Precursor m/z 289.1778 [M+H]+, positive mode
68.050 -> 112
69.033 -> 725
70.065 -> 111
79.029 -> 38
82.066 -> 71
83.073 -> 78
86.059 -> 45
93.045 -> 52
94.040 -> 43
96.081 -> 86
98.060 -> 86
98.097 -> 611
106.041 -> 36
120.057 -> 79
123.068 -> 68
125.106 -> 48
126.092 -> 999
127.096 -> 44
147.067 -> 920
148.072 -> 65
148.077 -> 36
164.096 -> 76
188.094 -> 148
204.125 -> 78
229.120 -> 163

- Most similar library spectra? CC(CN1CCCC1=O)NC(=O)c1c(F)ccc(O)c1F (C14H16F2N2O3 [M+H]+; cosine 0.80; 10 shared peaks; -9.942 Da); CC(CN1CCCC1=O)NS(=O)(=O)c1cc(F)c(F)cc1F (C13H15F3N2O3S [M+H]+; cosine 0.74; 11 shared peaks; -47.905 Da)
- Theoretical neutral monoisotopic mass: 288.1699
- What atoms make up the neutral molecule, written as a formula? C14H20N6O
- Fragment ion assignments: 147.067 C7H7N4+; 126.092 C7H12NO+; 69.033 C4H5O+
- SMILES: C(C(C)Nc1nc(C)nc2c1cnn2C)N1CCCC1=O
- Which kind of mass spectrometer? Bruker timsTOF Pro 2
- Collision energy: 60 eV
- Collision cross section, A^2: 167.6
